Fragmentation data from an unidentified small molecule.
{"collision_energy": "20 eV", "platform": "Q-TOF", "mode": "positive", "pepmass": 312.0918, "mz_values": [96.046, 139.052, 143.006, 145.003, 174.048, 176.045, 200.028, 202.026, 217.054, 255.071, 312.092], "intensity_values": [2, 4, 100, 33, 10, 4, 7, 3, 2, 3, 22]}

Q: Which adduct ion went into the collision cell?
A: [M+H]+
Q: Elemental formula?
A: C14H15ClFN3O2
Q: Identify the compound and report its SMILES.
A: Cc1cc(CNC(=O)N(C)Cc2c(F)cccc2Cl)on1
